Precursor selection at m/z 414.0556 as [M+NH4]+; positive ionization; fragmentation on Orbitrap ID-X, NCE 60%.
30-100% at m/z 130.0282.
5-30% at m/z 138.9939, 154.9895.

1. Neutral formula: C13H17ClN2O6S2
2. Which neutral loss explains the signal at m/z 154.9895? C6H17N3O4S2
3. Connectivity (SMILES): CS(=O)(=O)N1CCCN(S(=O)(=O)c2cc(Cl)cc(C(=O)O)c2)CC1
